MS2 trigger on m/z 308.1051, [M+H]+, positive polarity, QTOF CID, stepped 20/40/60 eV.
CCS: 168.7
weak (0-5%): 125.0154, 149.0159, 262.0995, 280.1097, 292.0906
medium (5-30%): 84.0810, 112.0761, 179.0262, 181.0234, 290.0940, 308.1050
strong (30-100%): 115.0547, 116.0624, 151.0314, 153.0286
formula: C16H18ClNO3
smiles: c1(C2(C(=O)N3CCCC(C(=O)O)C3)CC2)ccc(Cl)cc1
